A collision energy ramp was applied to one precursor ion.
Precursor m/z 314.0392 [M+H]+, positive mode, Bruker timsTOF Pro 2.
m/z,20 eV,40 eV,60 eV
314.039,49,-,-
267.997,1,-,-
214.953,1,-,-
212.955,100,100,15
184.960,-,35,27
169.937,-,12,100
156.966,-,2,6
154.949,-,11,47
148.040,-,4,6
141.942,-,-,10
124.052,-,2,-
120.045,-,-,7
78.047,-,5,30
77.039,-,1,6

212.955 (C8H6BrO2+) is most intense at low collision energy but is overtaken by 169.937 (C6H3BrO+) at high collision energy.
Fragments	212.955 C8H6BrO2+; 184.960 C7H6BrO+; 169.937 C6H3BrO+; 154.949 C6H4Br+; 141.942 C5H3Br+; 78.047 C6H6+
Formula	C13H16BrNO3
Smiles	C1(OCC)CN(C(=O)c2cc(OC)ccc2Br)C1
